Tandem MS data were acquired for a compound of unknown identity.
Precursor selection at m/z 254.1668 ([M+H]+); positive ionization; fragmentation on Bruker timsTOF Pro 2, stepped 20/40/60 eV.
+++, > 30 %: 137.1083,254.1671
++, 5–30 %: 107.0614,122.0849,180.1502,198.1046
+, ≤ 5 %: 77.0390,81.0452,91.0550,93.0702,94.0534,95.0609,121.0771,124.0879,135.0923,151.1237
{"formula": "C13H20FN3O", "smiles": "c1c(C(C)(C)C)nn2c1CN(C(=O)CCF)CC2", "name": "1-{2-tert-butyl-4H,5H,6H,7H-pyrazolo[1,5-a]pyrazin-5-yl}-3-fluoropropan-1-one"}
